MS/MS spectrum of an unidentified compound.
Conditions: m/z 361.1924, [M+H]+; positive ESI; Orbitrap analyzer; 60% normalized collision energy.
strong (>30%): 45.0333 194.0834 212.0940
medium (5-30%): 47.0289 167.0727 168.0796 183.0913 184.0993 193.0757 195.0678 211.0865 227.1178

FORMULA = C20H25FN2O3
NAME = Flobetapir
SMILES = C(CF)OCCOCCOc1ccc(C=Cc2ccc(NC)cc2)cn1
